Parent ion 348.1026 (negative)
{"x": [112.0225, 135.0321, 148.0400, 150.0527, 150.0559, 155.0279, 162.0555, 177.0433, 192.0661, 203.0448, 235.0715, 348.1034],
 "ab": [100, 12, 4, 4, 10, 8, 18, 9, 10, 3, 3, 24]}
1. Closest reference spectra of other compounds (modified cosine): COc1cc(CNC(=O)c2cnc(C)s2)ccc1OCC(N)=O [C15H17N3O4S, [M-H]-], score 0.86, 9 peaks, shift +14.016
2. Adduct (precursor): [M-H]-
3. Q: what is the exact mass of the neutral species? 349.1096
4. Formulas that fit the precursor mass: C16H19N3O4S (+0.7 ppm), C9H22ClFN5O4P (+4.8 ppm), C17H20NO5P (+5.6 ppm), C11H23ClF2N3O3P (-10.0 ppm); 83 CHNOPSFCl formulas within 10 ppm
5. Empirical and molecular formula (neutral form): C16H19N3O4S
6. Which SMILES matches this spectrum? c1(OC)cc(CNC(=O)c2cnc(CC)s2)ccc1OCC(N)=O
7. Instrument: Bruker timsTOF Pro 2
8. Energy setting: stepped 20/40/60 eV
9. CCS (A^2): 191.4
